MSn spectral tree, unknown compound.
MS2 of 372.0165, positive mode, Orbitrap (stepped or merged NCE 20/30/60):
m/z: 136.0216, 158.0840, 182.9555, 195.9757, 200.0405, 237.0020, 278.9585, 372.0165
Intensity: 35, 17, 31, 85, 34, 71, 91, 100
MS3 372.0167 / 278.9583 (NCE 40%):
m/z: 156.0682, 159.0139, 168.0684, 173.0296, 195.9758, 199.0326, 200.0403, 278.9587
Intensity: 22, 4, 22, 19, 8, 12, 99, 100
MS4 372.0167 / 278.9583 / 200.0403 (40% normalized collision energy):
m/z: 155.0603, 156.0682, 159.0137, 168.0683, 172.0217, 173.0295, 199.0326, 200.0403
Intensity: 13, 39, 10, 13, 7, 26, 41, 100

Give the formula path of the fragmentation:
C17H15BrN3S+, minus C6H7N gives C11H8BrN2S+, minus Br gives C11H8N2S+
Which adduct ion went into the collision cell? [M+H]+
Which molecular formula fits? C17H14BrN3S
Putative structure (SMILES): Cc1c(C(=S)Nc2ccccc2)cnn1-c1ccc(Br)cc1
